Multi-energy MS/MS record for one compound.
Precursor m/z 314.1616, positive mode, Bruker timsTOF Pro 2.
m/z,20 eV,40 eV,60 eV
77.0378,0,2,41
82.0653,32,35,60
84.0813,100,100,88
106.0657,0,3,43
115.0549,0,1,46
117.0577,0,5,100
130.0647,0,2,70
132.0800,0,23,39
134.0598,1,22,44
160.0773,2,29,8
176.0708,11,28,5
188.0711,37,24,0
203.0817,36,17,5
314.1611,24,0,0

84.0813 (C5H10N+) dominates at low energy and 117.0577 (C8H7N+) at high energy.
ADDUCT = [M+H]+
FRAGMENTS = 134.0598 C8H8NO+; 130.0647 C9H8N+; 117.0577 C8H7N+; 106.0657 C7H8N+; 84.0813 C5H10N+; 82.0653 C5H8N+; 77.0378 C6H5+
FORMULA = C16H19N5O2
SMILES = O=C(Nc1ccc2c(c1)CCO2)c1cn(C2CCNCC2)nn1
NAME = N-(2,3-dihydro-1-benzofuran-5-yl)-1-(piperidin-4-yl)-1H-1,2,3-triazole-4-carboxamide
